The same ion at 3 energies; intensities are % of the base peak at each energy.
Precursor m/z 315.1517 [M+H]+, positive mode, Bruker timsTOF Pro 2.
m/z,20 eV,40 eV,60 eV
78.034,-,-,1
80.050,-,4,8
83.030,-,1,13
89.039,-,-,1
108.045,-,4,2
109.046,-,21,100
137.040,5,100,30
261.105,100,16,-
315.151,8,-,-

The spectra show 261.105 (C14H14FN2O2+) as the strongest signal at low energy, with 109.046 (C7H6F+) taking its place at high energy.
Question: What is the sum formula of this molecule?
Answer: C18H19FN2O2
Question: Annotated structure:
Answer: Cc1ccc(F)cc1C(=O)NCc1ccnc(OCC2CC2)c1
Question: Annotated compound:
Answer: N-{[2-(cyclopropylmethoxy)pyridin-4-yl]methyl}-5-fluoro-2-methylbenzamide
